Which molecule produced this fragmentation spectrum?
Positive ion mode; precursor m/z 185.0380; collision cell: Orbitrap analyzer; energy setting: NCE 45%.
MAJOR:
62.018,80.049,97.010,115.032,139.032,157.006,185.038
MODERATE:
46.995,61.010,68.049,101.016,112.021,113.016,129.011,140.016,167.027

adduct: [M+H]+
formula: C7H8N2O2S
smiles: OC(=O)c1sc(N)nc1C1CC1
name: 2-amino-4-cyclopropyl-1,3-thiazole-5-carboxylic acid
